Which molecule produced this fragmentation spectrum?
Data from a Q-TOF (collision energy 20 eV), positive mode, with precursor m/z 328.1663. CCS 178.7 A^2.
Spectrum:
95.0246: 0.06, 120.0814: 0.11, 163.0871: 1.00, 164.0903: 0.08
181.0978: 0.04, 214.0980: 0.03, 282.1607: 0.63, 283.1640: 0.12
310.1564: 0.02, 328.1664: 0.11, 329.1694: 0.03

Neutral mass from [M+H]+: 328.1663 - 1.0073 = 327.1590 Da.
Within 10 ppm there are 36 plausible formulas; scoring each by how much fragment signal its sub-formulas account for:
C18H21N3O3 +2.2 ppm, 89%
C12H22N7O2P +5.4 ppm, 91%
C13H19F2N7O -8.8 ppm, 86%
Tied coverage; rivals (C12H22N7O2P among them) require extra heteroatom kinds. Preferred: C18H21N3O3, +2.2 ppm, RDBE 10.
Product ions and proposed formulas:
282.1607 C17H20N3O+, loss of formic acid (or H2O + CO) (CH2O2)
163.0871 C9H11N2O+, loss of C9H11NO2
120.0814 C8H10N+, loss of C10H12N2O3; phenylalanine immonium
95.0246 C4H3N2O+, loss of C14H19NO2
Annotation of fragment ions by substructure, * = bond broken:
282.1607 *C(Cc1ccccc1)NC(=O)c1ccn(C2CCCC2)n1
163.0871 *C(=O)c1ccn(C2CCCC2)n1
120.0814 *NC(*)Cc1ccccc1
95.0246 *C(=O)c1ccn(*)n1
These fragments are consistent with 2-[(1-cyclopentyl-1H-pyrazol-3-yl)formamido]-3-phenylpropanoic acid, C18H21N3O3 (O=C(NC(Cc1ccccc1)C(=O)O)c1ccn(C2CCCC2)n1).
